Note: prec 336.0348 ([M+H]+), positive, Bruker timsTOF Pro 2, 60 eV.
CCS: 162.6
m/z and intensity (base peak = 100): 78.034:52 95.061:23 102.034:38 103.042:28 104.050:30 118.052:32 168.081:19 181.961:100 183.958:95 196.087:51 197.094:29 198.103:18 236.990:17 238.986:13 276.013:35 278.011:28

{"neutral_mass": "335.0269", "precursor_ion": "C14H15BrN3O2+", "fragments": "276.013 C12H11BrN3+, 198.103 C12H12N3+, 196.087 C12H10N3+", "formula": "C14H14BrN3O2", "smiles": "COC(=O)C1CCc2nnc(-c3ccccc3Br)n2C1"}
